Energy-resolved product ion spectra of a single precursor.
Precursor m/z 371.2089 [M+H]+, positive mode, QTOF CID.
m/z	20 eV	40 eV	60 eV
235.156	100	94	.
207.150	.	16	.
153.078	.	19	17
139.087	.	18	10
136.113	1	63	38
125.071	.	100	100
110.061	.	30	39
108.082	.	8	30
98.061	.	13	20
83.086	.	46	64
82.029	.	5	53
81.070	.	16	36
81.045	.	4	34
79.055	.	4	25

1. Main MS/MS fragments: 235.156 C12H19N4O+, 153.078 C6H9N4O+, 136.113 C9H14N+, 108.082 C7H10N+, 83.086 C6H11+, 82.029 C4H4NO+, 81.070 C6H9+, 81.045 C4H5N2+
2. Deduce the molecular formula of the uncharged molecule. C20H26N4O3
3. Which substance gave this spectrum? 4-[1-(cyclopentylmethyl)-5-methyl-1H-1,2,3-triazole-4-carbonyl]-8-methoxy-2,3,4,5-tetrahydro-1,4-benzoxazepine
4. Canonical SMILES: COc1ccc2c(c1)OCCN(C(=O)c1nnn(CC3CCCC3)c1C)C2
